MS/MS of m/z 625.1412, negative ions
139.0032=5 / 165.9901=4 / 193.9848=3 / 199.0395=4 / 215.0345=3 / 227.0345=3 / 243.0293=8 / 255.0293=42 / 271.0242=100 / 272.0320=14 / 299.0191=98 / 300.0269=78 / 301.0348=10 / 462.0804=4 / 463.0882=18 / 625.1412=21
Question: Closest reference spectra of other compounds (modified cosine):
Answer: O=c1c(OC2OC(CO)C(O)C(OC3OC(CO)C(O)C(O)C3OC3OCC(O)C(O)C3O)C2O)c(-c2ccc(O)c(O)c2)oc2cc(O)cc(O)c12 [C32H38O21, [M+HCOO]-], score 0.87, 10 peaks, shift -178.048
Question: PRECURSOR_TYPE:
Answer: [M-H]-
Question: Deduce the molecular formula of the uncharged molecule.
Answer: C27H30O17
Question: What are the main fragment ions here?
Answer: 463.0882 C21H19O12-; 462.0804 C21H18O12-; 301.0348 C15H9O7-; 300.0269 C15H8O7-; 299.0191 C15H7O7-; 272.0320 C14H8O6-; 271.0242 C14H7O6-; 255.0293 C14H7O5-
Question: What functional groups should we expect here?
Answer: phenol, alcohol, glycoside, benzene ring
Question: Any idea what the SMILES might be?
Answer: O=c1c(OC2OC(CO)C(O)C(O)C2O)c(-c2ccc(O)cc2)oc2c(OC3OC(CO)C(O)C(O)C3O)c(O)cc(O)c12
Question: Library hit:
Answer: Linocinamarin
Question: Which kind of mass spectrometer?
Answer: Orbitrap ID-X
Question: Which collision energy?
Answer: NCE 20/45/60 merged
